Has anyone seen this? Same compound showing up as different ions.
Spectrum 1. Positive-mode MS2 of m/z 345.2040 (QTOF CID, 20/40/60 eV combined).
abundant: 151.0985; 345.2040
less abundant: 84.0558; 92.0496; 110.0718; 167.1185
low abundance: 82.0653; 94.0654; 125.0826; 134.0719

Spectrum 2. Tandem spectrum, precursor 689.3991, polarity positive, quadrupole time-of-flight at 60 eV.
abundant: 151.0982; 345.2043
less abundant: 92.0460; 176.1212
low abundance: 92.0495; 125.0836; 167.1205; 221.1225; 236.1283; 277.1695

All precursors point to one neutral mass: 344.1967 from 345.2040 as [M+H]+; 344.1959 from 689.3991 as [2M+H]+.
{"formula": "C17H24N6O2", "fragments": "from the [M+H]+ precursor, 167.1185 C9H15N2O+, 151.0985 C7H11N4+, 110.0718 C5H8N3+, 92.0496 C6H6N+, 84.0558 C3H6N3+", "smiles": "COCCN(Cc1cccnc1)C(=O)C1Cn2c(C)nnc2CN1C"}
